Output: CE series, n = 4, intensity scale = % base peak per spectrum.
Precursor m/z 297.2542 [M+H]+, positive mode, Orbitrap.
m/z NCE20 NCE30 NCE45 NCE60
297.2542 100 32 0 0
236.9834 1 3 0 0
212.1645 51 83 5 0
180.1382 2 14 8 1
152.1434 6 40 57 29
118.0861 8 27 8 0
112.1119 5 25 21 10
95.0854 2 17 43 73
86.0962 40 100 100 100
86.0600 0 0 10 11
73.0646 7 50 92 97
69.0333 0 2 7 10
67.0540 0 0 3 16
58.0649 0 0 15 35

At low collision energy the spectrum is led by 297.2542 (C17H33N2O2+); at high energy, 86.0962 (C5H12N+) takes over.
Provide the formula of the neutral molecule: C17H32N2O2
Report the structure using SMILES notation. COC(C)(C)C(=O)NCC1(N2CCCCC2)CCCCC1
Common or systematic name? 2-methoxy-2-methyl-N-{[1-(piperidin-1-yl)cyclohexyl]methyl}propanamide
